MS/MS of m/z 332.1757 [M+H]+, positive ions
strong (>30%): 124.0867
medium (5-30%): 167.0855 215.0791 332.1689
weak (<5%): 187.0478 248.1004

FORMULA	C21H21N3O
FRAGMENTS	167.0855 C13H11+, 124.0867 C6H10N3+
RDBE	13
GROUPS	amide; benzene ring; pyrimidine
NAME	N-(4,6-dimethylpyrimidin-2-yl)-3,3-diphenylpropanamide
SMILES	Cc1cc(C)nc(NC(=O)CC(c2ccccc2)c2ccccc2)n1
INSTRUMENT	Orbitrap ID-X
COLLISION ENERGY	NCE 30
